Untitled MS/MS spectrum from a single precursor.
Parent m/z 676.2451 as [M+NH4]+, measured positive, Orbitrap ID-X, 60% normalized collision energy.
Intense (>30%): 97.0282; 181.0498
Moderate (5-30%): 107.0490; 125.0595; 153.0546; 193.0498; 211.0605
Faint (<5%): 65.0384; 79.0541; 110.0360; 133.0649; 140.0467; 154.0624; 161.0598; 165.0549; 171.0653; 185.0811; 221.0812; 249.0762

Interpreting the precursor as [M+NH4]+ gives M = 676.2451 - 18.0338, i.e. 658.2113 Da.
Note: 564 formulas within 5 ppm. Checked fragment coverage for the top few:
C24H35N8O12P +0.1 ppm, 100%
C36H36Cl2N4O4 -0.1 ppm, 100%
C31H32F6N2O7 -0.1 ppm, 100%
C25H35ClN8O11 -0.2 ppm, 100%
C29H38O17 +0.6 ppm, 100%
Tied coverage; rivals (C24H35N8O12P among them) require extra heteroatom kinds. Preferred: C29H38O17, +0.6 ppm, RDBE 11.
Proposed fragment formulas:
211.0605 C10H11O5+, loss of C19H31NO12
193.0498 C10H9O4+, loss of C19H33NO13
181.0498 C9H9O4+, loss of C20H33NO13
153.0546 C8H9O3+, loss of C21H33NO14
125.0595 C7H9O2+, loss of C22H33NO15
107.0490 C7H7O+, loss of C22H35NO16; hydroxybenzyl
97.0282 C5H5O2+, loss of C24H37NO15
Bond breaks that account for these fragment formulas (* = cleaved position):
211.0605 *COC(=O)c1cc(OC)c(O)c(OC)c1
193.0498 *COC(=O)c1cc(OC)c(*)c(OC)c1
181.0498 *C(=O)c1cc(OC)c(O)c(OC)c1
153.0546 *c1cc(OC)c(O)c(OC)c1
Compound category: Hydrolyzable tannins
These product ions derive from COc1cc(C(=O)OCC2(O)COC(OCC3OC(Oc4c(OC)cc(CO)cc4OC)C(O)C(O)C3O)C2O)cc(OC)c1O, molecular formula C29H38O17.
